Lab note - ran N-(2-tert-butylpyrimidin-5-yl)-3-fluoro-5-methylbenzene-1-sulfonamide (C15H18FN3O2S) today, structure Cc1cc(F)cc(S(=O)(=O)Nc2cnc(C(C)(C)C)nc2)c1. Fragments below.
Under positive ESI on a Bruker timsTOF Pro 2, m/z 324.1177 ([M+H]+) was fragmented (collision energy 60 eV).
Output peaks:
136.0877 100
109.0767 84
150.1031 18 C8H12N3+
69.0451 12
123.0923 9
108.0617 5
CCS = 179.6
